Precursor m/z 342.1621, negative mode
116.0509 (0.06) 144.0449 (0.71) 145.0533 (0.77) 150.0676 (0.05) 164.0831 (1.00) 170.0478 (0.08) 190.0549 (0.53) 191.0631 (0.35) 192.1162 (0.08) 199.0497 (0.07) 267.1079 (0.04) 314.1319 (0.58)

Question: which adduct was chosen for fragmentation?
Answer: [M-H]-
Question: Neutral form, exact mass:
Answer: 343.1696
Question: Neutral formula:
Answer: C19H22FN3O2
Question: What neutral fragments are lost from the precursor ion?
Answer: C2H4 (ethylene) to 314.1319
Question: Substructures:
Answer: amide; tertiary amine; benzene ring; piperidine; aryl fluoride
Question: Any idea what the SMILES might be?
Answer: Cc1c(NC(=O)C2CCN(C3CC3)CC2)noc1-c1ccccc1F
Question: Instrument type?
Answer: Bruker timsTOF Pro 2
Question: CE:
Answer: 40 eV
Question: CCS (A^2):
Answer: 192.0
